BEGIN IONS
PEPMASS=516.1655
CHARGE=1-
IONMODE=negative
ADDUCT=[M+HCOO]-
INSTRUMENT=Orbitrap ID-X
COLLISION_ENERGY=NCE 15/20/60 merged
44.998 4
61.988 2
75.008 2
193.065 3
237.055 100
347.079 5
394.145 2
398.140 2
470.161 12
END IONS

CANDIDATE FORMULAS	C22H26N5O5P (+0.3 ppm), C19H30ClF3N3O3P (+1.6 ppm), C28H25NO6 (-1.9 ppm); 127 CHNOPSFCl formulas within 5 ppm
FORMULA	C28H25NO6
GROUPS	ester; amide; methoxy; benzene ring
SMILES	COC(=O)C(Cc1ccccc1)NC(=O)C(C)Oc1ccc2c(-c3ccccc3)cc(=O)oc2c1
NAME	EiM07-19709
